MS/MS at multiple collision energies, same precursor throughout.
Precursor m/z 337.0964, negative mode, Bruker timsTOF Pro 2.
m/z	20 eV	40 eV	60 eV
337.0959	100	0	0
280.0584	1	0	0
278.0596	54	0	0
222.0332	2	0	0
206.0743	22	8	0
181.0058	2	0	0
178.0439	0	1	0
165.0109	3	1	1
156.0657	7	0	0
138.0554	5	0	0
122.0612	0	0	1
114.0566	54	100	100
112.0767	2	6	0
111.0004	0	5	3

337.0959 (C16H18ClN2O4-) dominates at low energy and 114.0566 (C5H8NO2-) at high energy.
Ionization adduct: [M-H]-. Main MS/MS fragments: 278.0596 C14H13ClNO3-, 206.0743 C12H13ClN-, 114.0566 C5H8NO2-. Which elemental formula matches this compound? C16H19ClN2O4. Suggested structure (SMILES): CC(=O)NC(CC(=O)N1CCCC1C(=O)O)c1ccc(Cl)cc1.
